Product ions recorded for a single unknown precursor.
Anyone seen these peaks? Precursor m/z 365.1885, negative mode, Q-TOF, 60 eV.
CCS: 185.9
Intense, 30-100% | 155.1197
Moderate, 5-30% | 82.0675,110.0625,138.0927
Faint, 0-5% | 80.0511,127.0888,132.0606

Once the [M+HCOO]- adduct is accounted for, M = 365.1885 - 44.9982 = 320.1903 Da.
Accurate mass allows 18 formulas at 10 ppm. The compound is C18H25FN2O2 (+0.9 ppm, 7 rings plus double bonds).
Fragments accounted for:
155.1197 C8H15N2O-, loss of C11H11FO3
138.0927 C8H12NO-, loss of C11H14FNO3
127.0888 C6H11N2O-, loss of C13H15FO3
82.0675 C5H8N-, loss of C14H18FNO4
80.0511 C5H6N-, loss of C14H20FNO4
This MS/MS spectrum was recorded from CCNC(=O)C1(NC(=O)CC(C)c2ccc(F)cc2)CCCC1, which has the formula C18H25FN2O2.
